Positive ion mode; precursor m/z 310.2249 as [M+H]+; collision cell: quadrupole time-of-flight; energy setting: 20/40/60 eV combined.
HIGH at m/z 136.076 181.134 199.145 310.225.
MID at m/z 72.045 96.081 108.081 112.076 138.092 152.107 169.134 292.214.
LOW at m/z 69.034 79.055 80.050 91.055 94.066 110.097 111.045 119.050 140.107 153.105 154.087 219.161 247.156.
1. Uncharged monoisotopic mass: 309.2165
2. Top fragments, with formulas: 292.214 C15H26N5O+; 199.145 C10H19N2O2+; 181.134 C10H17N2O+; 169.134 C9H17N2O+; 136.076 C8H10NO+; 112.076 C6H10NO+; 108.081 C7H10N+; 96.081 C6H10N+
3. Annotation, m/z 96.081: C6H10N+
4. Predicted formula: C15H27N5O2
5. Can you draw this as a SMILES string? CC(C)n1ncnc1CN1CCCC(O)(CC(=O)N(C)C)C1
